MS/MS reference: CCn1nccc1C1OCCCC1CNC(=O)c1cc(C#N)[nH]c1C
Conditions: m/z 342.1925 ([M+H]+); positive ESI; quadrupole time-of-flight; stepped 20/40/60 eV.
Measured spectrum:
{"peaks": [[81.0453, 4], [109.0771, 7], [133.0404, 58], [135.0931, 6], [181.1343, 100], [193.1341, 41], [342.1923, 23]]}
Ion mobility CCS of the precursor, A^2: 187.7
